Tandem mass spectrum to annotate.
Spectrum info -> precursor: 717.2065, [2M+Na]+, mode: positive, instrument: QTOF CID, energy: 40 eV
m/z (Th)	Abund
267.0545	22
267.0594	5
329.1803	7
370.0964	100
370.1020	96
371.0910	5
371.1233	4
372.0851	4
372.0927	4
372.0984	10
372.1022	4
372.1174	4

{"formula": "C17H18FN3O2S", "rdbe": "10", "smiles": "O=C(Nc1cccn(Cc2ccc(F)cc2)c1=O)N1CCSCC1"}
